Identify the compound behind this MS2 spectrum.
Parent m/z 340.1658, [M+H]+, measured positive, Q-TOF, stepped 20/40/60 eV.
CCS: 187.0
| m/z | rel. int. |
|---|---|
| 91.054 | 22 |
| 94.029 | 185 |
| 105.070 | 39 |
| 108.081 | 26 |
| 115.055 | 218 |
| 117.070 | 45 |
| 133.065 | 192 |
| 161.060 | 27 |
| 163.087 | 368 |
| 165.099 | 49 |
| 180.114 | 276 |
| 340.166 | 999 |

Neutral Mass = 339.1583
Precursor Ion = C19H22N3O3+
Fragments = 180.114 C9H14N3O+, 163.087 C9H11N2O+, 115.055 C9H7+
Diagnostic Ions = 91.054 = benzyl/tropylium
Formula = C19H21N3O3
Rdbe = 11
Groups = carboxylic acid, amide, benzene ring, pyrimidine
Smiles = n1c(C(C)C)ncc(C(=O)NC2CC(C(=O)O)c3ccccc32)c1C
Name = 3-[4-methyl-2-(propan-2-yl)pyrimidine-5-amido]-2,3-dihydro-1H-indene-1-carboxylic acid
